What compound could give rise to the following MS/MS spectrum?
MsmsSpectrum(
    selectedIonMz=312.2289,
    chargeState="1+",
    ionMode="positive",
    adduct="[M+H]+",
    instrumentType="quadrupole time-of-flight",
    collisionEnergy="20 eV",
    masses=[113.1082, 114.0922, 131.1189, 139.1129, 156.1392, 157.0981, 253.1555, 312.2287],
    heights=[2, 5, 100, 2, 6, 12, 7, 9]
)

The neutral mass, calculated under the [M+H]+ assumption, is 312.2289 - 1.0073 = 311.2216 Da.
10 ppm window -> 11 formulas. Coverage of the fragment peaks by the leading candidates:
C9H29N9OS +0.1 ppm, 85%
C16H29N3O3 +2.4 ppm, 95%
C10H30N7O2P +5.7 ppm, 90%
C9H26FN9O2 +7.3 ppm, 90%
The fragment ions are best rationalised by C16H29N3O3 (delta +2.4 ppm, RDBE 4).
Assign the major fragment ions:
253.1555 C13H21N2O3+, loss of C3H9N
157.0981 C7H13N2O2+, loss of C9H17NO
156.1392 C9H18NO+, loss of C7H12N2O2
131.1189 C6H15N2O+, loss of C10H15NO2
114.0922 C6H12NO+, loss of C10H18N2O2
Cleavage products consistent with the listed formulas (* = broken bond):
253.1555 *C(=O)CCNC(=O)NC1CCCC12CCOCC2
157.0981 *C(=O)NCCC(=O)NCCC
156.1392 *NC1CCCC12CCOCC2
131.1189 *NCCC(=O)NCCC
The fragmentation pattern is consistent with CCCNC(=O)CCNC(=O)NC1CCCC12CCOCC2, formula C16H29N3O3.
